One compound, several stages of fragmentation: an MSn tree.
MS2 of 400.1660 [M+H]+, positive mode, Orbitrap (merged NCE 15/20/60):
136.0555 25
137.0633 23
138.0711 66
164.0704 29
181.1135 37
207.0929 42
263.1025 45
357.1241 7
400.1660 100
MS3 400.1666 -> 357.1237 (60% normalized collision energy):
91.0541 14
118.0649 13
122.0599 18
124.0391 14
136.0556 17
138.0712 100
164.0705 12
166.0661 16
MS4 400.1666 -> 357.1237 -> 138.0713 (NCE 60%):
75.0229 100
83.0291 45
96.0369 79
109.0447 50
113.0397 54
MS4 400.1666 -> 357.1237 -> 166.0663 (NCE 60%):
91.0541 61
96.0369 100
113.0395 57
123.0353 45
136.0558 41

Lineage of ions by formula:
C21H23FN3O4+ -(C2H5N)-> C19H18FN2O4+ -(C11H9NO4)-> C8H9FN+
Q: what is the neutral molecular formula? C21H22FN3O4. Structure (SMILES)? c1cc(F)ccc1N1CCN(C(=O)C(=O)Nc2ccc3c(c2)OC(C)(C)O3)CC1.
